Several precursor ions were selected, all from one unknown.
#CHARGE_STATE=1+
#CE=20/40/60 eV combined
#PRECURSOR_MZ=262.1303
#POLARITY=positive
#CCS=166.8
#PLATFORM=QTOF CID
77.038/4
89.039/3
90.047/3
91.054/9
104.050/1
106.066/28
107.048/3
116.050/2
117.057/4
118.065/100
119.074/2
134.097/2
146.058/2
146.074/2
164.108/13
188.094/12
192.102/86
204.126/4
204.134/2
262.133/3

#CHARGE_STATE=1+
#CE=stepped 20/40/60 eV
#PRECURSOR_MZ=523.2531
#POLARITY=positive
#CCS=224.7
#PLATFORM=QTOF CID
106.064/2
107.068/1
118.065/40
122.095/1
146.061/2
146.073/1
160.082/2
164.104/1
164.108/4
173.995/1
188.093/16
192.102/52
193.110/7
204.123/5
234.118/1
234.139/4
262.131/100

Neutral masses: 261.1230 from 262.1303 as [M+H]+; 261.1229 from 523.2531 as [2M+H]+.
{"formula": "C12H15N5O2", "fragments": "from the [M+H]+ precursor, 192.102 C11H14NO2+; 188.094 C9H10N5+; 164.108 C10H14NO+; 118.065 C8H8N+; 106.066 C7H8N+", "smiles": "CCOCC(=O)Nc1ccc(Cc2nnn[nH]2)cc1"}
